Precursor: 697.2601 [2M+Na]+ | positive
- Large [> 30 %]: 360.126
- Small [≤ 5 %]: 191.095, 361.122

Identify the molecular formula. C15H17F2N5O2. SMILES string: Cn1cnnc1C1CN(C(=O)NCc2cc(F)ccc2F)CCO1. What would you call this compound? N-[(2,5-difluorophenyl)methyl]-2-(4-methyl-4H-1,2,4-triazol-3-yl)morpholine-4-carboxamide. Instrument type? Bruker timsTOF Pro 2. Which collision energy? 40 eV. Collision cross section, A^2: 242.3.
